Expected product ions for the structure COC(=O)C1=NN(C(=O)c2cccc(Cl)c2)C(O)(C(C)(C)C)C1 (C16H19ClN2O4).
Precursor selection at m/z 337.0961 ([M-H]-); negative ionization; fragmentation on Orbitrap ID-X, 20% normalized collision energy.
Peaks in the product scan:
(124.076, 83) C7H10NO-;(154.005, 21) C7H5ClNO-;(154.989, 37);(178.005, 29) C9H5ClNO-;(235.026, 14) C11H8ClN2O2-;(277.073, 46) C14H14ClN2O2-;(305.068, 100) C15H14ClN2O3-;(337.094, 73) C16H18ClN2O4-
